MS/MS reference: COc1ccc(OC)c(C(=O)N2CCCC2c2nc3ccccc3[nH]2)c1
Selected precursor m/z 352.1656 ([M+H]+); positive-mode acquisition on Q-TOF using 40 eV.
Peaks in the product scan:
abundant [above 30% of base peak]: 165.0552 [C9H9O3+]. less abundant [5-30%]: 107.0494 [C7H7O+] 150.0314 171.0923 [C11H11N2+]. low abundance [below 5%]: 77.0389 [C6H5+] 109.0651 [C7H9O+] 119.0496 [C8H7O+] 122.0366.
